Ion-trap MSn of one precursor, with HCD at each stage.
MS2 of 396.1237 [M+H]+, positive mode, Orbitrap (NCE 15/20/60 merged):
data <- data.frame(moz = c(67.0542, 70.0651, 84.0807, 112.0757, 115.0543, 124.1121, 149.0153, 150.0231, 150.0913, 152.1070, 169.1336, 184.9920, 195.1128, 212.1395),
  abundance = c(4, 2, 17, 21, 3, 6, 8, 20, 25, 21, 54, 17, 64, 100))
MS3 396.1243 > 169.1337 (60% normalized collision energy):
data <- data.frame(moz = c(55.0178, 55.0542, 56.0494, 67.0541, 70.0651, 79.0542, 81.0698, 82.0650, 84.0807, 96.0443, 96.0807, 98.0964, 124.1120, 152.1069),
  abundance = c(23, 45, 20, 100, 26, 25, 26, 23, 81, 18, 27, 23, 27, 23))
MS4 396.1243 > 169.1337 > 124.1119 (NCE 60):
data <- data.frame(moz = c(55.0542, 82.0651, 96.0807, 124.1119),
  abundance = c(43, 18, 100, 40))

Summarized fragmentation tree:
C19H24Cl2N3O2+ -(C10H7Cl2NO)-> C9H17N2O+ -(CH3NO)-> C8H14N+
FORMULA	C19H23Cl2N3O2
SMILES	O=C1CC(C2CCCCN2C(=O)NC2CCc3c2ccc(Cl)c3Cl)CN1
